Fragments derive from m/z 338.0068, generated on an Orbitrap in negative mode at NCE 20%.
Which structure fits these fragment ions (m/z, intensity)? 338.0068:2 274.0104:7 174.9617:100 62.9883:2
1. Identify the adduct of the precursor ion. [M-H]-
2. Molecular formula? C12H12ClF2NO4S
3. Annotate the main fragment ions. 274.0104 C11H10ClFNO2S-
4. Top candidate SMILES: C(=O)(O)C1CCN(S(=O)(=O)c2cccc(Cl)c2)CC1(F)F
